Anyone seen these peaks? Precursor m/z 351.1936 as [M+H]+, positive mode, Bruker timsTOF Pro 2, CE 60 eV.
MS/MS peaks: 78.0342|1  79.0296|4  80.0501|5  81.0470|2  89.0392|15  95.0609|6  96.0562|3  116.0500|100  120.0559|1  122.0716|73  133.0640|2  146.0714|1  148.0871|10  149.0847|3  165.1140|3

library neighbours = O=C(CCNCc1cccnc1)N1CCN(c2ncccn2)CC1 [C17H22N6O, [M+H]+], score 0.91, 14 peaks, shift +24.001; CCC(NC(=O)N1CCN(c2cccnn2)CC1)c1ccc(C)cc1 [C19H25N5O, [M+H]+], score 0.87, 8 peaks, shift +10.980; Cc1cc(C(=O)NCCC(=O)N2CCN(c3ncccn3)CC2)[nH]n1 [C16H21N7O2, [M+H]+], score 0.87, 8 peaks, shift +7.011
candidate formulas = C19H22N6O (+2.3 ppm), C15H28ClFN4O2 (-6.2 ppm), C16H28F2N2O2S (+6.8 ppm), C13H27ClN6O3 (+8.6 ppm); 41 CHNOPSFCl formulas within 10 ppm
formula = C19H22N6O
fragments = 148.0871 C8H10N3+; 122.0716 C6H8N3+; 116.0500 C8H6N+; 95.0609 C5H7N2+; 89.0392 C7H5+; 80.0501 C5H6N+; 79.0296 C4H3N2+
smiles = N#Cc1ccc(CNCCC(=O)N2CCN(c3ncccn3)CC2)cc1
